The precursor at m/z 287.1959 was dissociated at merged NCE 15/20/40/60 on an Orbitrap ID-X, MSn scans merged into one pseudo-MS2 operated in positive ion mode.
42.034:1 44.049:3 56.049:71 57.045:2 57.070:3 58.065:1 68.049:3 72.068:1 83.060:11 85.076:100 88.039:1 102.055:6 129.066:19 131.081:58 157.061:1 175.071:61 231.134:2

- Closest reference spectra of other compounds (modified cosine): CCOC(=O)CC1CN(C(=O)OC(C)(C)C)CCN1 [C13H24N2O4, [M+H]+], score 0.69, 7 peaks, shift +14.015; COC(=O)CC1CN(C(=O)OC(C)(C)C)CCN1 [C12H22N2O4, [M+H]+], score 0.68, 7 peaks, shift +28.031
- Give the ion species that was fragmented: [M+H]+
- Neutral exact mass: 286.1893
- Candidate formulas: C14H26N2O4 (-2.2 ppm), C15H27FN2S (+2.5 ppm)
- Assigned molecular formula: C14H26N2O4
- Which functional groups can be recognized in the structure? ester, secondary amine, carbamate, piperazine
- Structural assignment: CC(C)(C)OC(=O)C1CN(C(=O)OC(C)(C)C)CCN1
